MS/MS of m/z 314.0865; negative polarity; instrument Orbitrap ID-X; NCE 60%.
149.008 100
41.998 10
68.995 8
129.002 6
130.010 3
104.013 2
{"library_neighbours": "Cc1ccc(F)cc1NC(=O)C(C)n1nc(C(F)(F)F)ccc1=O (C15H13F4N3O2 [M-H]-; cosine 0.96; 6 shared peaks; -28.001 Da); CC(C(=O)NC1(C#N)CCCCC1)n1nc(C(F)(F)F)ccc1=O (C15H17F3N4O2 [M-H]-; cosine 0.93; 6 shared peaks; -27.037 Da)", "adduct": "[M-H]-", "formula": "C12H12F3N5O2", "fragments": "41.998 CNO-", "diagnostic_ions": "41.998 = cyanate", "smiles": "CC(C(=O)Nc1cnn(C)c1)n1nc(C(F)(F)F)ccc1=O"}
